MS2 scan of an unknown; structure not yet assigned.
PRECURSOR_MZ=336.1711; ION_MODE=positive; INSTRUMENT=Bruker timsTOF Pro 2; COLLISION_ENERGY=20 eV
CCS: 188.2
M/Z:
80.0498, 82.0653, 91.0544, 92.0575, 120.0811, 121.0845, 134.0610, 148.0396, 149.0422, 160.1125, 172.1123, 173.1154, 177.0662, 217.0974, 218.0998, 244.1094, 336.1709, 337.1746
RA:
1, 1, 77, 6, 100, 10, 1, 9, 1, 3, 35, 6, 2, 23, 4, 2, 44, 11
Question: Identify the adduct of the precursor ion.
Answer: [M+H]+
Question: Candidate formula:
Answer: C20H21N3O2
Question: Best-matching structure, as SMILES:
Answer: NC(=O)c1ccc(C(=O)N2CC3(CCN3Cc3ccccc3)C2)cc1
